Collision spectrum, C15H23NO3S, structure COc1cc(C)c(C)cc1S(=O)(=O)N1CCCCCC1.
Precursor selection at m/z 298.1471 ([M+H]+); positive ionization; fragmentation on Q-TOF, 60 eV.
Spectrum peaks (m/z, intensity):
ProductMz | Relative intensity | annotation
--- | --- | ---
70.0659 | 2 | C4H8N+
77.0393 | 78 | C6H5+
79.0548 | 56 | C6H7+
91.0549 | 100 | C7H7+
95.0861 | 3 | C7H11+
98.0968 | 13 | C6H12N+
103.0548 | 46 | C8H7+
105.0339 | 4 | 
105.0705 | 52 | C8H9+
107.0496 | 5 | 
108.0576 | 13 | 
115.0543 | 6 | C9H7+
119.0492 | 13 | C8H7O+
120.0575 | 13 | C8H8O+
123.0811 | 6 | C8H11O+
